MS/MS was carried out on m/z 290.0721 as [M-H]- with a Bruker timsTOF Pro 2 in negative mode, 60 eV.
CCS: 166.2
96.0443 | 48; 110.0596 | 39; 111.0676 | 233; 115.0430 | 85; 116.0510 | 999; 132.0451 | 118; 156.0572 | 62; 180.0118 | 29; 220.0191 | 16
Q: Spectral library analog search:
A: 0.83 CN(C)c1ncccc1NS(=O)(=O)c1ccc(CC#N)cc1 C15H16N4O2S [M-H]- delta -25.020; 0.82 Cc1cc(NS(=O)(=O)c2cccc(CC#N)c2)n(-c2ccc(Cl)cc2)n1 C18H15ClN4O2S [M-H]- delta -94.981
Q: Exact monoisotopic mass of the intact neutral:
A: 291.0790
Q: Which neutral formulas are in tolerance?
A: C8H16ClF2N3O4 (-1.2 ppm), C12H13N5O2S (+1.3 ppm), C7H19FN3O4PS (-8.3 ppm); 42 CHNOPSFCl formulas within 10 ppm
Q: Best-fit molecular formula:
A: C12H13N5O2S
Q: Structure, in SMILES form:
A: CCc1n[nH]c(NS(=O)(=O)c2cccc(CC#N)c2)n1
